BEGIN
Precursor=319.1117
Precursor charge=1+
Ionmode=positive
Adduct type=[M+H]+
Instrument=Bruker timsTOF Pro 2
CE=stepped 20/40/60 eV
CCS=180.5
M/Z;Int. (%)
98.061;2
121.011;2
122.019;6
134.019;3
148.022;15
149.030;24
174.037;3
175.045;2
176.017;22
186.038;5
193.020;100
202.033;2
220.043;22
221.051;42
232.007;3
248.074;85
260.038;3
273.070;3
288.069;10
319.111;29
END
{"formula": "C16H18N2O3S", "name": "ethyl 5-[(1-methyl-2-oxopyrrolidin-3-yl)amino]-1-benzothiophene-2-carboxylate", "smiles": "CCOC(=O)c1cc2cc(NC3CCN(C)C3=O)ccc2s1"}
